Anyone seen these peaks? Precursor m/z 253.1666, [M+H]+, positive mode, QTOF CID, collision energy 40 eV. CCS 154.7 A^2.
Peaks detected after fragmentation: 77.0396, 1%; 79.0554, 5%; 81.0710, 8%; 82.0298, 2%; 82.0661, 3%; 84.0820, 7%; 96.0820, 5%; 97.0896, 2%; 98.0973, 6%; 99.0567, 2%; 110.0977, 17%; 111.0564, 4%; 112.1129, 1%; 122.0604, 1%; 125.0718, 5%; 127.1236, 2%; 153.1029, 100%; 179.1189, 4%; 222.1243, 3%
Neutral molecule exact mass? 252.1586. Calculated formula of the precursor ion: C12H21N4O2+. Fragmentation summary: 153.1029 C8H13N2O+, 125.0718 C6H9N2O+, 110.0977 C7H12N+, 98.0973 C6H12N+, 96.0820 C6H10N+, 84.0820 C5H10N+, 81.0710 C6H9+, 79.0554 C6H7+. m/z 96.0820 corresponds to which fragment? C6H10N+. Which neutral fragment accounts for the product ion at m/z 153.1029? C4H8N2O. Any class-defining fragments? 84.0820 = tetrahydropyridinium (piperidine type). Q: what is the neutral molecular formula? C12H20N4O2. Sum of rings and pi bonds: 5. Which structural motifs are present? tertiary amine, urea, piperidine. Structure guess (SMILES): CNC(=O)NCC1CCCCN1Cc1ccon1.
